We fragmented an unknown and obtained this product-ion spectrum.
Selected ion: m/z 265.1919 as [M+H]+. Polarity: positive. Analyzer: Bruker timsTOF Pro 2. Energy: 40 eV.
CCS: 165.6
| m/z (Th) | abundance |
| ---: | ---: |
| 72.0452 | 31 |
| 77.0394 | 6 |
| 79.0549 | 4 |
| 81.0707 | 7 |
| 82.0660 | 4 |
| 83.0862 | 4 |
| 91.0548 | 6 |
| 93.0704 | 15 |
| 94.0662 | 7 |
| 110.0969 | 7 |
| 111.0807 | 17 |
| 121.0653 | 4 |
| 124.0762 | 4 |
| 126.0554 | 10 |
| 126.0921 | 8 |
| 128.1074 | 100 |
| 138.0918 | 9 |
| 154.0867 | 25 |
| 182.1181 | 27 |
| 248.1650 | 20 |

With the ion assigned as [M+H]+, the free molecule has mass 265.1919 - 1.0073 = 264.1846.
Candidates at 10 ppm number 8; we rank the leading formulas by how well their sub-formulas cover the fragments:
C15H24N2O2 +3.2 ppm, 83%
C8H21FN8O +9.0 ppm, 46%
C12H25FN2O3 -1.1 ppm, 35%
C15H24N2O2 accounts for the largest share of fragment intensity and is selected (+3.2 ppm, RDBE 5).
Working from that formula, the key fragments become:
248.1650 C15H22NO2+, loss of ammonia (H3N)
182.1181 C10H16NO2+, loss of C5H9N
154.0867 C8H12NO2+, loss of C7H13N
138.0918 C8H12NO+, loss of C7H13NO
128.1074 C7H14NO+, loss of C8H11NO
126.0554 C6H8NO2+, loss of C9H17N
111.0807 C7H11O+, loss of C8H14N2O
93.0704 C7H9+, loss of C8H16N2O2
72.0452 C3H6NO+, loss of C12H19NO
Annotation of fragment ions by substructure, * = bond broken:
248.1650 *C1C2CCC(C2)C1C(=O)N1CCC2(CCOC2)C1
154.0867 *C(=O)N1CCC2(CCOC2)C1
138.0918 *C(=O)C1C2CCC(C2)C1N
128.1074 *N1CCC2(CCOC2)C1
It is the C15H24N2O2 compound drawn as NC1C2CCC(C2)C1C(=O)N1CCC2(CCOC2)C1.
